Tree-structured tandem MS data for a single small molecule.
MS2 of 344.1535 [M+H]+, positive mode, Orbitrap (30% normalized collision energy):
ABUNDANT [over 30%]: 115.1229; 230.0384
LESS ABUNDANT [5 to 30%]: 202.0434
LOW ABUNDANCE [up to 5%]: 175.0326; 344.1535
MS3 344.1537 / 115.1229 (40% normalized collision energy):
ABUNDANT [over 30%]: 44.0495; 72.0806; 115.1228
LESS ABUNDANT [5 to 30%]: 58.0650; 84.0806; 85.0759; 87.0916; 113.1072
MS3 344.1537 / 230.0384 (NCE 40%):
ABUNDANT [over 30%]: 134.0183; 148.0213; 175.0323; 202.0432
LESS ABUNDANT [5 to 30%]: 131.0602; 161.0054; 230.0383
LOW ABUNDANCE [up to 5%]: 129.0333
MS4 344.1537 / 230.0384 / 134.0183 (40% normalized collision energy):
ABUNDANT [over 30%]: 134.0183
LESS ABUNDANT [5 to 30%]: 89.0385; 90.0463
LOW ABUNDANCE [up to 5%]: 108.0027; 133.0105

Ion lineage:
C17H22N5OS+, minus C11H7N3OS gives C6H15N2+
C17H22N5OS+, minus C6H14N2 gives C11H8N3OS+
What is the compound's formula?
C17H21N5OS
Q: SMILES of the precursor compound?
CCN1CCN(C(c2ccccc2)c2sc3ncnn3c2O)CC1
